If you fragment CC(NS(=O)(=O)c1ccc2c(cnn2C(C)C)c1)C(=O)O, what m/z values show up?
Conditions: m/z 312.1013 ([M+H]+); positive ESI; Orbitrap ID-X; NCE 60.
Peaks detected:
|| n || m/z || INTENSITY ||
|| 1 || 224.0487 || 114 ||
|| 2 || 150.0419 || 157 ||
|| 3 || 145.0504 || 245 ||
|| 4 || 135.0548 || 286 ||
|| 5 || 119.0599 || 103 ||
|| 6 || 118.0521 || 999 ||
|| 7 || 90.0334 || 152 ||
|| 8 || 44.0493 || 134 ||
